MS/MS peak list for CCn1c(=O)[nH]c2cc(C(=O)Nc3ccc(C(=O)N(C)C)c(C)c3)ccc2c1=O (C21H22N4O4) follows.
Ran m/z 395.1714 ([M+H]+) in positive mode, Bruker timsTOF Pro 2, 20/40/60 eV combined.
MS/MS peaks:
{72.0445, 32%} = C3H6NO+
{106.0653, 2%} = C7H8N+
{107.0495, 6%}
{118.0292, 7%}
{133.0402, 6%} = C7H5N2O+
{134.0603, 16%} = C8H8NO+
{135.0447, 32%}
{145.0168, 2%}
{161.0353, 8%} = C8H5N2O2+
{161.0713, 7%} = C9H9N2O+
{189.0662, 14%} = C10H9N2O2+
{217.0615, 43%} = C11H9N2O3+
{278.0689, 3%}
{307.0712, 4%} = C17H11N2O4+
{350.1141, 100%} = C19H16N3O4+
{395.1724, 91%} = C21H23N4O4+
